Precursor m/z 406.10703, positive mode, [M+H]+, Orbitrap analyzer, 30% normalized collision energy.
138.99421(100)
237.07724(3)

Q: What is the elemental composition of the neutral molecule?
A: C21H16ClN5O2
Q: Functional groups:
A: amide; methoxy; nitrile; benzene ring; aryl chloride
Q: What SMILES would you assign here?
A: COCCn1c(NC(=O)c2ccccc2Cl)c(C#N)c2nc3ccccc3nc21
